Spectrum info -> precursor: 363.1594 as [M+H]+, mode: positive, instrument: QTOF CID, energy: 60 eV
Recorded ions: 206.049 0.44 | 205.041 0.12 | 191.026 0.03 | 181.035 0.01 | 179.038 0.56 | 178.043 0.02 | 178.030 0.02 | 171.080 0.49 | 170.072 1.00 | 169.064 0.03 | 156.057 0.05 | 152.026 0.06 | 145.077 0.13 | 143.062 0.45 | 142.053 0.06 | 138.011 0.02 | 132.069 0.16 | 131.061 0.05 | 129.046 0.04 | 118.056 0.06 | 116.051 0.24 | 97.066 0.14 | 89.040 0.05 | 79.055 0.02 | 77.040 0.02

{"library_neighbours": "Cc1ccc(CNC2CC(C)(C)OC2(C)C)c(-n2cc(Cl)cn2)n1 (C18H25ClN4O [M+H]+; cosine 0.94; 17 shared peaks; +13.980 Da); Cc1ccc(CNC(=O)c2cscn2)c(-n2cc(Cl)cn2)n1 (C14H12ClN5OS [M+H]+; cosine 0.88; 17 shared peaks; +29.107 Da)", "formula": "C18H23ClN4O2", "groups": "amide; pyridine; pyrazole; aryl chloride", "smiles": "Cc1ccc(CNC(=O)CCC2CCCOC2)c(-n2cc(Cl)cn2)n1", "name": "N-{[2-(4-chloro-1H-pyrazol-1-yl)-6-methylpyridin-3-yl]methyl}-3-(oxan-3-yl)propanamide"}
